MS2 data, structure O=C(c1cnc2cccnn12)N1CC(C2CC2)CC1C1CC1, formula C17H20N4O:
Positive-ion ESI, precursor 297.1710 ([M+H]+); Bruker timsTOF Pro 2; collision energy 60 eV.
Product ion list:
m/z 77.039; 241 / 79.030; 145 / 79.042; 76 / 79.055; 94 / 81.070; 53 / 91.029; 152 / 91.055; 189 / 93.045; 230 / 105.046; 87 / 106.053; 201 / 110.097; 52 / 118.041; 148 / 119.048; 161 / 120.056; 999 / 132.057; 287 / 133.064; 347 / 145.077; 109 / 146.035; 412 / 146.072; 108 / 172.088; 161.
